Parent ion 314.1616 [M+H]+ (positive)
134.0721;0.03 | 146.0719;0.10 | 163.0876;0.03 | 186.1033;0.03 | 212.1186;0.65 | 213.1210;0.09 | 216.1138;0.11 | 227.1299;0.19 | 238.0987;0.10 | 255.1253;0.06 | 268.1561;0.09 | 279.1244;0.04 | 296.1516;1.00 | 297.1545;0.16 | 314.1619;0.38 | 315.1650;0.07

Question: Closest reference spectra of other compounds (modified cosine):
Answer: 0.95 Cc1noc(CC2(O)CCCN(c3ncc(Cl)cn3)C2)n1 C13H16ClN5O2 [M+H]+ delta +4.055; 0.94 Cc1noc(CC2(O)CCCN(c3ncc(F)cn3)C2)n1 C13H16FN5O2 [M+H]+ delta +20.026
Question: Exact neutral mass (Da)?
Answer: 313.1539
Question: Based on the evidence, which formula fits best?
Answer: C16H19N5O2
Question: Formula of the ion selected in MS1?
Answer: C16H20N5O2+
Question: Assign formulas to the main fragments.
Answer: 296.1516 C16H18N5O+, 227.1299 C13H15N4+, 216.1138 C12H14N3O+, 212.1186 C13H14N3+, 146.0719 C8H8N3+
Question: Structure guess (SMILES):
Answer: Cc1ccc(C#N)c(N2CCCC(O)(Cc3nc(C)no3)C2)n1
Question: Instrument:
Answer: Bruker timsTOF Pro 2
Question: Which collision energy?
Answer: 20 eV
Question: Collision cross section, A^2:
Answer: 175.2
